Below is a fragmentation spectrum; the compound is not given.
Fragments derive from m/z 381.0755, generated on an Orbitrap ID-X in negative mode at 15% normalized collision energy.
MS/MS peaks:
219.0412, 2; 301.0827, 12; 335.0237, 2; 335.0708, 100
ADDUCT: [M+HCOO]-
NEUTRAL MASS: 336.0780
PRECURSOR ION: C16H17N2O7S-
FRAGMENTS: 335.0708 C15H15N2O5S-; 301.0827 C15H13N2O5-
FORMULA: C15H16N2O5S
SMILES: CC1SC(C)C(=O)N(CC(=O)Nc2ccc3c(c2)OCO3)C1=O
